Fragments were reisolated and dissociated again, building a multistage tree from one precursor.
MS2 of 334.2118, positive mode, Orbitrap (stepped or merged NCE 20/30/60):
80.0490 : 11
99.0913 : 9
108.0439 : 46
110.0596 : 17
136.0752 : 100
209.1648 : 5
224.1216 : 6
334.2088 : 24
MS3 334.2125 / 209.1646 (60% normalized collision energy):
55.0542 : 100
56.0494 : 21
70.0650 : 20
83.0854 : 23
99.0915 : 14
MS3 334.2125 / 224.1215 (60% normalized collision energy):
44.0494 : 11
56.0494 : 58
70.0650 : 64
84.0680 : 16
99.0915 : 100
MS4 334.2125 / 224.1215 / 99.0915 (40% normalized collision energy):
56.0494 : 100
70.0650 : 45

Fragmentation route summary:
C18H28N3O3+, minus C6H7NO2 gives C12H21N2O+
Precursor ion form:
[M+H]+
Assigned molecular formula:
C18H27N3O3
What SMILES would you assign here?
CCOc1ncccc1CN(C)C(=O)CC1CCN(C(C)=O)CC1
Which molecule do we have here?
2-(1-ACETYLPIPERIDIN-4-YL)-N-[(2-ETHOXYPYRIDIN-3-YL)METHYL]-N-METHYLACETAMIDE
